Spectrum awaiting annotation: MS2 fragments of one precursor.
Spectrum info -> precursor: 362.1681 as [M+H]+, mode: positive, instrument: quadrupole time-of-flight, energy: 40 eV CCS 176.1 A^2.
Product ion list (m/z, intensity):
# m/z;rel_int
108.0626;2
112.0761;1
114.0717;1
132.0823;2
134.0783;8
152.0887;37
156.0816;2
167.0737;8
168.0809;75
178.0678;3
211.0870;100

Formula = C19H21F2N3O2
Smiles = N1(C(=O)NCc2cccc(-c3ccccn3)c2)CCOC(C)(C(F)F)C1
